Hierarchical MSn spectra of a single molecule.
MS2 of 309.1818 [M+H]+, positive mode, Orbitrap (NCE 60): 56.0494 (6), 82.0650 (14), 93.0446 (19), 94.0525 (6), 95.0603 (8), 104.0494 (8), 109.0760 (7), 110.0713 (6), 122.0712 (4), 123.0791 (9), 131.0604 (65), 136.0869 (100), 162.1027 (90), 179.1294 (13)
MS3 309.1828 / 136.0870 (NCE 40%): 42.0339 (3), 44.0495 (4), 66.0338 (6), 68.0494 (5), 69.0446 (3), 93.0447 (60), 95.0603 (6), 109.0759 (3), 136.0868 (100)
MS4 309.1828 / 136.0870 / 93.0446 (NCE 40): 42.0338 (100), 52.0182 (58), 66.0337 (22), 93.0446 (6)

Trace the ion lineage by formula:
C17H21N6+, minus C10H11N3 gives C7H10N3+, minus C2H5N gives C5H5N2+
Formula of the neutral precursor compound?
C17H20N6
Give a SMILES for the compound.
c12ccccc1nc(CN1CCN(c3ccnc(C)n3)CC1)[nH]2
